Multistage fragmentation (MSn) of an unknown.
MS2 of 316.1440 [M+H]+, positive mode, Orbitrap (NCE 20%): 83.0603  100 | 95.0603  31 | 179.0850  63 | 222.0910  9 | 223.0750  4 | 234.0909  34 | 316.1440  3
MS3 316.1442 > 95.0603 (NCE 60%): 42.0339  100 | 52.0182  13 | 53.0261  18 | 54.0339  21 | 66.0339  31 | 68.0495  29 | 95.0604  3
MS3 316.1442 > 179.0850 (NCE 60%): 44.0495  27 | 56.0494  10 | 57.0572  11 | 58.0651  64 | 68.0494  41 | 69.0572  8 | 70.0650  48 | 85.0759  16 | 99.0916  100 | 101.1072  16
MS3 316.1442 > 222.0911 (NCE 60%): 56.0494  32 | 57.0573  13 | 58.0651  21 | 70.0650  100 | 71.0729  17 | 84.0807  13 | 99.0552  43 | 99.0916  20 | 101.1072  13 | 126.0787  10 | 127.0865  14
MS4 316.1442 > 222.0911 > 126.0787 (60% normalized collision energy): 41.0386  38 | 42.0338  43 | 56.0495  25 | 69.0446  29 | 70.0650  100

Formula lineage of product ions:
C12H22N5O3S+ -(C7H15N3O3S)-> C5H7N2+
C12H22N5O3S+ -(C6H7N3O)-> C6H15N2O2S+
C12H22N5O3S+ -(C5H6N2)-> C7H16N3O3S+ -(CH6NO2S)-> C6H10N2O+
Give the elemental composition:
C12H21N5O3S
Annotation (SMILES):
Cc1[nH]ncc1CNC(=O)N1CCCN(S(C)(=O)=O)CC1
Which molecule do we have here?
4-methanesulfonyl-N-[(3-methyl-1H-pyrazol-4-yl)methyl]-1,4-diazepane-1-carboxamide
